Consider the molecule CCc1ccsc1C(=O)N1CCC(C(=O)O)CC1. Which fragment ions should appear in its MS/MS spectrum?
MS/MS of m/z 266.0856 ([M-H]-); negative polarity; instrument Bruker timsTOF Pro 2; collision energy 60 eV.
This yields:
69.9883 Th / 0.048
82.9961 Th / 1.000
85.0125 Th / 0.162
96.0040 Th / 0.691
111.0277 Th / 0.311
111.0333 Th / 0.043
128.0542 Th / 0.020
